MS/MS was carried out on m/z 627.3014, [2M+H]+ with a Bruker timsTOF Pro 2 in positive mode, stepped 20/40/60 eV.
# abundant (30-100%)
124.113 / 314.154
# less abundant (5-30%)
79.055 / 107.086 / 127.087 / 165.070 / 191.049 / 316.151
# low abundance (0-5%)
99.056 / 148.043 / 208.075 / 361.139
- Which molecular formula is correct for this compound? C14H23N3O3S
- Product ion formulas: 191.049 C6H11N2O3S+; 124.113 C8H14N+; 107.086 C8H11+
- Which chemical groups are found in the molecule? sulfonamide, urea
- Molecular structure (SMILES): O=C(NCCN1CCCS1(=O)=O)NC1C2C3CCC(C3)C12
- What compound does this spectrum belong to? 1-[2-(1,1-dioxo-1lambda6,2-thiazolidin-2-yl)ethyl]-3-{tricyclo[3.2.1.0,2,4]octan-3-yl}urea
